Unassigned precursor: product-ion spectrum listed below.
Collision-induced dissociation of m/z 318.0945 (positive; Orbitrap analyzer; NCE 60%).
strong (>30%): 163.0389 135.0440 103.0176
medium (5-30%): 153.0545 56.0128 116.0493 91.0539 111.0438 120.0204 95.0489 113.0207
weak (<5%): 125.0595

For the [M+H]+ case the neutral comes to 318.0945 - 1.0073 = 317.0872 Da.
31 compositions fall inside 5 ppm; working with C14H14F3NO4 (-0.8 ppm; RDBE 7).
Reading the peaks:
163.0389 C9H7O3+, loss of C5H8F3NO
135.0440 C8H7O2+, loss of C6H8F3NO2
116.0493 C8H6N+, loss of C6H9F3O4
103.0176 C7H3O+, loss of C7H12F3NO3
56.0128 C2H2NO+, loss of C12H13F3O3
The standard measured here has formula C14H14F3NO4 and structure COC(=O)c1ccc(C(=O)N2CC(OCC(F)(F)F)C2)cc1.
